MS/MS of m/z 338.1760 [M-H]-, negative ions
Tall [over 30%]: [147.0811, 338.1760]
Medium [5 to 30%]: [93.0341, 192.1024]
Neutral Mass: 339.1834
Formula: C21H25NO3
Fragments: 192.1024 C11H14NO2-, 147.0811 C10H11O-, 93.0341 C6H5O-
Groups: amide; alcohol; benzene ring
Smiles: CC(O)(CCc1ccccc1)C(=O)NC1CCCOc2ccccc21
Instrument: Orbitrap ID-X
Collision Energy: NCE 20%
